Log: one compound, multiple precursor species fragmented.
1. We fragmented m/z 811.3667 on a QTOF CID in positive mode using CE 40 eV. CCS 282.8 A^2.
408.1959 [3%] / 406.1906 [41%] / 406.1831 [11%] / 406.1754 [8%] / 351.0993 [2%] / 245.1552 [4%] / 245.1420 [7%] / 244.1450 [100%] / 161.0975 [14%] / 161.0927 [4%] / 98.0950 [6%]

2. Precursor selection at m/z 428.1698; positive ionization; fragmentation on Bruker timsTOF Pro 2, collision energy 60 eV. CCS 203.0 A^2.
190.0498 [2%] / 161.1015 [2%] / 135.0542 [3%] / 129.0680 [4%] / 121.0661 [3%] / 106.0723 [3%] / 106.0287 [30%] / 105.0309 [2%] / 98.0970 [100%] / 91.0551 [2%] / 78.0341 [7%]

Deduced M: 405.1797 from 811.3667 as [2M+H]+; 405.1806 from 428.1698 as [M+Na]+.
FORMULA: C22H23N5O3
FRAGMENTS: from the [M+Na]+ precursor, 106.0287 C6H4NO+, 98.0970 C6H12N+, 78.0341 C5H4N+
SMILES: O=C(NCC(=O)N1CCCCCC1c1noc(-c2ccccc2)n1)c1cccnc1
